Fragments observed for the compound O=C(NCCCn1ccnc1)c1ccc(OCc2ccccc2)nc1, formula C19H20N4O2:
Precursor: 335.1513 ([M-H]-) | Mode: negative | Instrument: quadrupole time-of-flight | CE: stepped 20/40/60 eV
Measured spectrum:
67.0303   23% <C3H3N2->, 93.0219   46%, 121.0174   4%, 135.0199   16% <C6H3N2O2->, 149.0349   10% <C7H5N2O2->, 163.0515   33% <C8H7N2O2->, 184.0773   11% <C12H10NO->, 243.0893   33% <C12H11N4O2->, 244.0974   6% <C12H12N4O2->, 335.1517   100% <C19H19N4O2->
